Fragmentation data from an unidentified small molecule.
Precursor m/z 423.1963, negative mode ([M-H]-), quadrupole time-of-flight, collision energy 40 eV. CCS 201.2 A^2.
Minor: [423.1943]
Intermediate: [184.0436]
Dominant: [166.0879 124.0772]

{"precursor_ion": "C21H31N2O5S-", "formula": "C21H32N2O5S", "rdbe": "7", "smiles": "Cc1ccc(C)c(S(=O)(=O)NCCC(=O)N2CCCC(CC(=O)OC(C)C)C2)c1"}
